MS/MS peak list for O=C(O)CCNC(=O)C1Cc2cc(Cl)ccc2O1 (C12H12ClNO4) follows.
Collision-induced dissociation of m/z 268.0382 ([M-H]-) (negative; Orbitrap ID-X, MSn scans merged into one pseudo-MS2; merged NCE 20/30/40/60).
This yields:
41.9983 23 CNO-
67.0189 4 C4H3O-
88.0398 38 C3H6NO2-
114.0350 2 C8H4N-
117.0346 3 C8H5O-
142.0299 6 C9H4NO-
153.0112 100 C8H6ClO-
178.0064 48 C9H5ClNO-
196.0167 81 C9H7ClNO2-
225.0320 3
268.0376 28 C12H11ClNO4-
